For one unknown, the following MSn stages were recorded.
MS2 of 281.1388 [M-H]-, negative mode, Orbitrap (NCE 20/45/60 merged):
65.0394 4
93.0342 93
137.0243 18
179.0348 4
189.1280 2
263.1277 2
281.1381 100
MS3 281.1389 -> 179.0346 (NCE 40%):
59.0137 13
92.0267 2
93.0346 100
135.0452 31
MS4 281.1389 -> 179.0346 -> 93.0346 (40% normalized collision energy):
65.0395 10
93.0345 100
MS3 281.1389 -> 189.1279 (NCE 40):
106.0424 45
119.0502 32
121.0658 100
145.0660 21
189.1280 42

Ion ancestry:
C15H21O5- -(C6H14O)-> C9H7O4- -(C3H2O3)-> C6H5O-
C15H21O5- -(C2H4O4)-> C13H17O-
Formula:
C15H22O5
What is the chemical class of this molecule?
Prenol lipids / Sesquiterpenoids
How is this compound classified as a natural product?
Terpenoids / Sesquiterpenoids / Bisabolane sesquiterpenoids
Which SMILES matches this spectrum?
CC(CO)CCCC(C)(O)c1ccc(C(=O)O)cc1O
Identify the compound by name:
12-Hydroxysydonic acid
Source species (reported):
Penicillium citrinum, Penicillium aculeatum and 2 more
